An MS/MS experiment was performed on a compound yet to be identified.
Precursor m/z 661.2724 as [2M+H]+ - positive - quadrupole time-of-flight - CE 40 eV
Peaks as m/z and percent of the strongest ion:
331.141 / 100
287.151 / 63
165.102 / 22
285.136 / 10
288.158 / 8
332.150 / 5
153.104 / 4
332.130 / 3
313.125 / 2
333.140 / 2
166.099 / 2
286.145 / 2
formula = C16H18N4O4
smiles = CCc1n[nH]c(=O)c(CNC(=O)c2cc(C(=O)O)ccn2)c1CC
